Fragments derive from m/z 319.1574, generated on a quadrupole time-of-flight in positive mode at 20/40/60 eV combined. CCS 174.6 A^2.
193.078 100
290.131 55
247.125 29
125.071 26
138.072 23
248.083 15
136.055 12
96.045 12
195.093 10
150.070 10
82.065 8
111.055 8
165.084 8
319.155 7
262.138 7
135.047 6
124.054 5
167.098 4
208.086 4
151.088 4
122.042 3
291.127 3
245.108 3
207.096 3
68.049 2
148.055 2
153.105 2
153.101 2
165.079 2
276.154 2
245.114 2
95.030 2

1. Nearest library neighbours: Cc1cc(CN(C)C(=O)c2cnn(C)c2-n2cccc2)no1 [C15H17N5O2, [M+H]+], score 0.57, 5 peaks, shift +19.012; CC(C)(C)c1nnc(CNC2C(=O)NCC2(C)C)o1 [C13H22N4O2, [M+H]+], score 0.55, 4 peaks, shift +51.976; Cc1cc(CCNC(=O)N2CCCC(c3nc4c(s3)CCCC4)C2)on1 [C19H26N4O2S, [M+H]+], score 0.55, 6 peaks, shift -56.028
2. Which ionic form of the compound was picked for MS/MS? [M+H]+
3. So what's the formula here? C16H19FN4O2
4. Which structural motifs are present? lactam, secondary amine, urea, benzene ring, piperidine, piperazine, pyrrolidine
5. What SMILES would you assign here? O=C(NC1C2CNCC21)N1CCN(c2cccc(F)c2)C(=O)C1
